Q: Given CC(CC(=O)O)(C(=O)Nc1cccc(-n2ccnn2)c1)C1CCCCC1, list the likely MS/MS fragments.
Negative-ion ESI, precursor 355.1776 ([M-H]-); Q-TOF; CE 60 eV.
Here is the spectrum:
mass=130.0533, height=100
mass=159.0672, height=46
mass=131.0609, height=43
mass=104.0380, height=14
mass=91.0423, height=12
mass=157.0402, height=7
mass=151.1125, height=4
mass=90.0346, height=4
